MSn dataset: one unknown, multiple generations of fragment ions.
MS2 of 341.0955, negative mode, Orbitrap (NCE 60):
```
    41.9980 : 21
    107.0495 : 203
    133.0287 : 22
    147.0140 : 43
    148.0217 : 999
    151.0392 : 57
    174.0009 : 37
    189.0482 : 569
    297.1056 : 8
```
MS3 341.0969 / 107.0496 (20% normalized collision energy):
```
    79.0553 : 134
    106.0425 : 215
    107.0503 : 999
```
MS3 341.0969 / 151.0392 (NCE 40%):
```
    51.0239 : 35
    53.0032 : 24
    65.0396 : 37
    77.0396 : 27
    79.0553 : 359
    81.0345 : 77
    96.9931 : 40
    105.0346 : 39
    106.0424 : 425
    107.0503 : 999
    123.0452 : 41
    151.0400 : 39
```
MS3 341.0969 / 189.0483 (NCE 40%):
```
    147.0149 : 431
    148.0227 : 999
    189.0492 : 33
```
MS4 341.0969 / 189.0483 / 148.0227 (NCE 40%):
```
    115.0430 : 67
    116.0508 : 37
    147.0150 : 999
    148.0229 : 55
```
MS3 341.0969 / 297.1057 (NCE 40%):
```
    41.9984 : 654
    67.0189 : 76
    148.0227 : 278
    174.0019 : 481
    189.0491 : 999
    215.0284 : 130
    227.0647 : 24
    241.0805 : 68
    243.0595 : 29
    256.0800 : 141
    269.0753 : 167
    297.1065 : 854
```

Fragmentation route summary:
C18H17N2O3S-, minus C11H10N2O2S gives C7H7O-
C18H17N2O3S-, minus C10H10N2S gives C8H7O3-
C18H17N2O3S-, minus C8H8O3 gives C10H9N2S-, minus C2H3N gives C8H6NS-
C18H17N2O3S-, minus CO2 gives C17H17N2OS-
ADDUCT: [M-H]-
FORMULA: C18H18N2O3S
SMILES: Cc1nc(-c2ccc(NC(=O)C3CC=CCC3C(=O)O)cc2)cs1
